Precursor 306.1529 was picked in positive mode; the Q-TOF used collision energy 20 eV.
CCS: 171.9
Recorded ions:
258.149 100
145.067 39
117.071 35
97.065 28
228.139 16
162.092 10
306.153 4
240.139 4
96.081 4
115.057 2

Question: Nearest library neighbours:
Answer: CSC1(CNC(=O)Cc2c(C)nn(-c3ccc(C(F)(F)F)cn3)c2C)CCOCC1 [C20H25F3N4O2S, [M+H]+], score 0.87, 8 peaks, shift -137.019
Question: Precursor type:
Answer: [M+H]+
Question: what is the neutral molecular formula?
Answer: C17H23NO2S
Question: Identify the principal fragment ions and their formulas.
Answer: 258.149 C16H20NO2+, 228.139 C15H18NO+, 145.067 C7H13OS+, 117.071 C9H9+, 97.065 C6H9O+
Question: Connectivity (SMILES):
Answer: S(C)C1(CNC(=O)C2(c3ccccc3)CC2)CCOCC1
